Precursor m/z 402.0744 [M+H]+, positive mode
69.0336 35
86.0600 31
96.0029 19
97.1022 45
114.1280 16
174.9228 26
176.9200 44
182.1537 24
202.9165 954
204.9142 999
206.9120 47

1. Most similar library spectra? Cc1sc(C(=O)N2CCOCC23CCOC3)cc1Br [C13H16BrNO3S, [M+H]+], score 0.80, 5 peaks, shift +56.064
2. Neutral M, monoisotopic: 401.0660
3. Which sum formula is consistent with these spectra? C17H24BrNO3S
4. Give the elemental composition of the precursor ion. C17H25BrNO3S+
5. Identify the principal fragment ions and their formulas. 202.9165 C6H4BrOS+; 97.1022 C7H13+; 69.0336 C4H5O+
6. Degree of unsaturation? 6
7. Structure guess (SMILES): CC1CCCC(NC(=O)C(C)CS(=O)(=O)c2ccc(Br)cc2)C1
8. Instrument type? Bruker timsTOF Pro 2
9. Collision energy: 40 eV
10. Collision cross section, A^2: 192.2
